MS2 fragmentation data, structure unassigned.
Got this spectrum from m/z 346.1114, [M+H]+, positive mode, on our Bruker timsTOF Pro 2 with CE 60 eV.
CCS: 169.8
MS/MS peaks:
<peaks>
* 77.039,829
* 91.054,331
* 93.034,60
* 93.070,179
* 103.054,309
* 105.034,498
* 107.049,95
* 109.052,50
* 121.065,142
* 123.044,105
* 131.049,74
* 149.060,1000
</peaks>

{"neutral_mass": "345.1035", "precursor_ion": "C18H20NO4S+", "fragments": "149.060 C9H9O2+; 105.034 C7H5O+; 77.039 C6H5+", "diagnostic_ions": "91.054 = benzyl/tropylium; 77.039 = phenyl", "formula": "C18H19NO4S", "rdbe": "10", "groups": "amide, methoxy, thioether, benzene ring", "name": "2-{[(2,3-dihydro-1,4-benzodioxin-5-yl)methyl]sulfanyl}-N-(2-methoxyphenyl)acetamide", "smiles": "C1COc2cccc(CSCC(=O)Nc3ccccc3OC)c2O1"}
